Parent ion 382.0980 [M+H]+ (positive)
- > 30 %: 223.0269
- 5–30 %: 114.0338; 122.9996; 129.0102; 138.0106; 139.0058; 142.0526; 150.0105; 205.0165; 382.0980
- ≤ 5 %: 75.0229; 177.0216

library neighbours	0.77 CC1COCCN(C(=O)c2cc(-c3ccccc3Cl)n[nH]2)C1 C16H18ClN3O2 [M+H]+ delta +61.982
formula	C17H20ClN3O3S
smiles	CS(=O)(=O)CC1CCN(C(=O)c2cn(-c3cccc(Cl)c3)cn2)CC1
instrument	Orbitrap ID-X, MSn scans merged into one pseudo-MS2
collision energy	merged NCE 20/40/45/60
